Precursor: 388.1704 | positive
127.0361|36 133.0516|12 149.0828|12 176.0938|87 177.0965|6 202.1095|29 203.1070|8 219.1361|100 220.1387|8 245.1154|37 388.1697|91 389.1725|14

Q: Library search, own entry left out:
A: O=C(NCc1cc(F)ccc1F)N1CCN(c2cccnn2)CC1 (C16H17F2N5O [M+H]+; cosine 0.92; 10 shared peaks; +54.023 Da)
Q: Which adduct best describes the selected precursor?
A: [M+H]+
Q: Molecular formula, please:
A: C18H19F2N7O
Q: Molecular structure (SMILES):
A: n1cnc(N2CCN(C(=O)NCc3ccc(F)cc3F)CC2)c2cnn(C)c12
Q: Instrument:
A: Bruker timsTOF Pro 2
Q: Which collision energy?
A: 20/40/60 eV combined
Q: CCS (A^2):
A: 173.5
